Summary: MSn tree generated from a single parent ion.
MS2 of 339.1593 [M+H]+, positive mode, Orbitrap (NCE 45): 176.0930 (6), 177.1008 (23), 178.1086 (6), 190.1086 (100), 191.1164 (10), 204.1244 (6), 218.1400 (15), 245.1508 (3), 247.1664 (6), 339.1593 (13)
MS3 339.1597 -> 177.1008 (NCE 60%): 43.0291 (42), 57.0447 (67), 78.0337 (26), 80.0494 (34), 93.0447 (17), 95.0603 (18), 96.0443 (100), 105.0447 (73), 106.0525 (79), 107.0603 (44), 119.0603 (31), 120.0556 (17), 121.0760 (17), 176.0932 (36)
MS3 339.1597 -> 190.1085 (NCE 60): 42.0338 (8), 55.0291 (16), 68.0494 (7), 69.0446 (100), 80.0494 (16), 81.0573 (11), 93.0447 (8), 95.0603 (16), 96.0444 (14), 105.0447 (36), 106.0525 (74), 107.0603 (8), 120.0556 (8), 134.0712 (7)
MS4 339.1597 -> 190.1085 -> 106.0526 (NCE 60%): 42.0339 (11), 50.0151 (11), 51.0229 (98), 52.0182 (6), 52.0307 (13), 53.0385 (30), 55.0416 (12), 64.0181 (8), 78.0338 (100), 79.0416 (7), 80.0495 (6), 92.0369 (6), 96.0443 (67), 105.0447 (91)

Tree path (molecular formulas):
C14H23N6O2S+ -(C6H12NO2S)-> C8H11N5+
C14H23N6O2S+ -(C5H11NO2S)-> C9H12N5+
FORMULA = C14H22N6O2S
SMILES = CCS(=O)(=O)N1CCN(c2nnc(-c3cccn3C)n2C)CC1
